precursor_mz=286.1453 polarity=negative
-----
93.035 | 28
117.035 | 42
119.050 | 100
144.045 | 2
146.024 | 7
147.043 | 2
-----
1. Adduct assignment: [M-H]-
2. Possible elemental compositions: C17H21NO3 (+1.5 ppm), C12H24F3NOS (-1.7 ppm), C7H22FN7O2S (-4.9 ppm); 15 CHNOPSFCl formulas within 10 ppm
3. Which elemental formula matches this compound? C17H21NO3
4. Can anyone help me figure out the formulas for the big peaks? 146.024 C8H4NO2-, 119.050 C8H7O-, 117.035 C8H5O-, 93.035 C6H5O-
5. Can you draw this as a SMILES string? O=C(NCC1(C2(O)CCC2)CC1)C1COc2ccccc21
6. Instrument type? Bruker timsTOF Pro 2
7. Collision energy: 60 eV
8. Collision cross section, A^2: 168.3
